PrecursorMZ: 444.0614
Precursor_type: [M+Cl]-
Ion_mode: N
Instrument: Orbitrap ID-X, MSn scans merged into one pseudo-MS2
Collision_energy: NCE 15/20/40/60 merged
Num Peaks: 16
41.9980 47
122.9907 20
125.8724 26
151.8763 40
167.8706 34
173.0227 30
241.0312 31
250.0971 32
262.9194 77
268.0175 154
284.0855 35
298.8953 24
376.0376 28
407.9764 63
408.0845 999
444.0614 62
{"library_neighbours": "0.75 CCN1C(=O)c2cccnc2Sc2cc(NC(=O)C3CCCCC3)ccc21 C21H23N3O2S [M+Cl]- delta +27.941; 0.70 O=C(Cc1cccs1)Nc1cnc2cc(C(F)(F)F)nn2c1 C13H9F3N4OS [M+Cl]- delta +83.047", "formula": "C21H19N3O2S2", "fragments": "408.0845 C21H18N3O2S2-; 41.9980 CNO-", "diagnostic_ions": "41.9980 = cyanate", "smiles": "CC(C)N1C(=O)c2cccnc2Sc2cc(NC(=O)Cc3ccsc3)ccc21"}
